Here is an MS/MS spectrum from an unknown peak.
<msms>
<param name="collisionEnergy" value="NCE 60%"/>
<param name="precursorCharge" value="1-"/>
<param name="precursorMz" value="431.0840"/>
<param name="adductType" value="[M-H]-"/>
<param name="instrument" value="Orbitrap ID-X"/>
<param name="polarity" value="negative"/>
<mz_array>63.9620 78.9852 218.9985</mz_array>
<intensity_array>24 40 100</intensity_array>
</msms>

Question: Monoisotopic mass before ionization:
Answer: 432.0911
Question: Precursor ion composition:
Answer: C21H20ClN2O4S-
Question: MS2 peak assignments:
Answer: 63.9620 O2S-
Question: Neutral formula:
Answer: C21H21ClN2O4S
Question: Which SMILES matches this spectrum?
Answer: O=C(CS(=O)(=O)c1cn(Cc2ccc(Cl)cc2)c2ccccc12)N1CCOCC1
